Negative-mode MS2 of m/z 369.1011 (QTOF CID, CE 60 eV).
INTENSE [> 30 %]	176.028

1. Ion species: [M-H]-
2. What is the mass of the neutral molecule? 370.1075
3. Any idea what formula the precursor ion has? C16H16F3N4OS-
4. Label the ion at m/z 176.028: C8H6N3S-
5. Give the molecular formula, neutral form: C16H17F3N4OS
6. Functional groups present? urea, benzene ring, trifluoromethyl
7. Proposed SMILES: C1(NC(=O)Nc2nc(-c3ccccc3)ns2)CCCC(C(F)(F)F)C1
